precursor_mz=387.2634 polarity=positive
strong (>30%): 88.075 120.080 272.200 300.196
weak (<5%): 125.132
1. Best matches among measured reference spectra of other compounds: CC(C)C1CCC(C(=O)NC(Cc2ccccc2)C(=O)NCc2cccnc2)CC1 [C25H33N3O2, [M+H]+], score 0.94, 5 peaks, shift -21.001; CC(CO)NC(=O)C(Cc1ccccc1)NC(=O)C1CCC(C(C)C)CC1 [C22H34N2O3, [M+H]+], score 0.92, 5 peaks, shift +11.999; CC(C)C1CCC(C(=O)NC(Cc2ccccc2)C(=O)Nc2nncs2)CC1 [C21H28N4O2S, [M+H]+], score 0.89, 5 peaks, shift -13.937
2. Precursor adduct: [M+H]+
3. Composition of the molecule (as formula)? C23H34N2O3
4. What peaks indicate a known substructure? 120.080 = phenylalanine immonium
5. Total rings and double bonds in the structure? 8
6. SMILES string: CC(C)C1CCC(C(=O)NC(Cc2ccccc2)C(=O)N2CCOCC2)CC1
7. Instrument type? Orbitrap ID-X
8. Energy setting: 20% (normalized)
